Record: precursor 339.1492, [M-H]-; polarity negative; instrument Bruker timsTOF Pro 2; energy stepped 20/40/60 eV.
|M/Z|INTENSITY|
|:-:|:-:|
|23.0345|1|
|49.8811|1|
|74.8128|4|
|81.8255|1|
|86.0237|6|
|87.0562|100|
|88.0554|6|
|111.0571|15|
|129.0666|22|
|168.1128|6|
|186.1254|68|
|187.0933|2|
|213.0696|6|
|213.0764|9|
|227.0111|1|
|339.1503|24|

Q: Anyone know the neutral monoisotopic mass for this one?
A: 340.1569
Q: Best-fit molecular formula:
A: C15H24N4O3S
Q: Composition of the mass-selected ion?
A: C15H23N4O3S-
Q: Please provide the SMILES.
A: Cc1ccsc1CNC(=O)N1CCOC(CN(C)CC(N)=O)C1
